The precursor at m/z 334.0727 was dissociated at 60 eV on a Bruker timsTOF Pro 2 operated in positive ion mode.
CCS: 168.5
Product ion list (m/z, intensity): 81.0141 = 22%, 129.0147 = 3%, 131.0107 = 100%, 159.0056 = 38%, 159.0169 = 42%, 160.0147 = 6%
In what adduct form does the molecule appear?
[M+H]+
Empirical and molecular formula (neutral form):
C14H14F3NO3S
Structure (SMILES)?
O=C(c1cc(F)c(F)c(F)c1)N(C1CC1)C1CCS(=O)(=O)C1
